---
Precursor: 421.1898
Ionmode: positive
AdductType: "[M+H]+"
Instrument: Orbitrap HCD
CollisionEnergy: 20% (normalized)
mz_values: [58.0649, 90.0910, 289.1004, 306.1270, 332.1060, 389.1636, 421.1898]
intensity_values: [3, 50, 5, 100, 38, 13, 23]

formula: C20H28N4O4S
precursor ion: C20H29N4O4S+
rdbe: 9
smiles: COCCCNC(=O)NC1CCN(C2=NS(=O)(=O)C(c3ccccc3)=C2C)CC1
name: 1-(3-METHOXYPROPYL)-3-[1-(4-METHYL-1,1-DIOXIDO-5-PHENYL-3-ISOTHIAZOLYL)-4-PIPERIDINYL]UREA
